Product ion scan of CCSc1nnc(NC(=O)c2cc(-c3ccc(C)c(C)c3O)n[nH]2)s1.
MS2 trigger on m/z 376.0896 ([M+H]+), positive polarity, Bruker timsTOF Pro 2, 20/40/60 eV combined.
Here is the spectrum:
tall: 215.082 376.090
medium: 160.077
short: 159.083 172.061 132.082 144.059 162.016
Collision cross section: 193.7
